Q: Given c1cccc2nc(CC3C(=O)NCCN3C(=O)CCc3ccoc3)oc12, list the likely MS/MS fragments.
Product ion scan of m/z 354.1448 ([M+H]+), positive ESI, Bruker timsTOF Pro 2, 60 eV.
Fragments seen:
134.060 (999, C8H8NO+), 144.045 (808, C9H6NO+), 172.040 (436, C10H6NO2+), 99.056 (282, C4H7N2O+), 81.034 (252, C5H5O+), 93.034 (236, C6H5O+), 171.056 (232, C10H7N2O+), 95.050 (176, C6H7O+)
Collision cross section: 180.4
